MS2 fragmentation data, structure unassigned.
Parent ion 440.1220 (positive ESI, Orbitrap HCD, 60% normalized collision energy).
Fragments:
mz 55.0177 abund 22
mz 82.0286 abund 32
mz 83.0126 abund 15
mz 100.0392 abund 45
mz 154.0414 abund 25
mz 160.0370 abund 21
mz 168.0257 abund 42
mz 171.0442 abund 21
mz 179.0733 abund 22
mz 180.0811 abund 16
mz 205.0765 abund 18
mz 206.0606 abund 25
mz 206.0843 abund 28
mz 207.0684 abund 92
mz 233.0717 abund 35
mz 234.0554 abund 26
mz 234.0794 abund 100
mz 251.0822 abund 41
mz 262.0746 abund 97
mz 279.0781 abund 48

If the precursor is [M+H]+, then M = 440.1220 - 1.0073 = 439.1147 Da.
Accurate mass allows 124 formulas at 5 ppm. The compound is C23H16F3N3O3 (+0.8 ppm, 16 rings plus double bonds).
Main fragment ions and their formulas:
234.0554 C15H8NO2+, loss of C8H9F3N2O
206.0843 C14H10N2+, loss of C9H7F3NO3
206.0606 C14H8NO+, loss of C9H9F3N2O2
168.0257 C8H4F2NO+, loss of C15H13FN2O2
160.0370 C7H5F3N+, loss of C16H12N2O3
Fragmentation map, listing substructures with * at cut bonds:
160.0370 *Nc1cccc(C(F)(F)F)c1
ID: O=C(Nc1cccc(C(F)(F)F)c1)c1cccc2cc(Oc3cc(CO)ncn3)ccc12  FORMULA: C23H16F3N3O3
